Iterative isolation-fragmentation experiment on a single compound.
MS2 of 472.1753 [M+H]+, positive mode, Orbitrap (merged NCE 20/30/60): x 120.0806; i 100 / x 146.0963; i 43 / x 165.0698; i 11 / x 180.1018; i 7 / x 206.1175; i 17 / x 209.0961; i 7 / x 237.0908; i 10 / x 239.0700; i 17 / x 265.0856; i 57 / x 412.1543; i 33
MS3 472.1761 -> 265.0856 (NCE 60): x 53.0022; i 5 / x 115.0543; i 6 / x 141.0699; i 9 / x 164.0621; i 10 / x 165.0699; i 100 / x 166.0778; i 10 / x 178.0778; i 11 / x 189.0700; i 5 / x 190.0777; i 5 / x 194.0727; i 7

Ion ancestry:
C28H26NO6+ -(C11H13NO3)-> C17H13O3+
Formula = C28H25NO6
Class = Phenylpropanoids and polyketides > Neoflavonoids
Name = EiM07-19709
Smiles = N(C(=O)C(C)Oc1ccc2c(-c3ccccc3)cc(=O)oc2c1)C(Cc1ccccc1)C(=O)OC
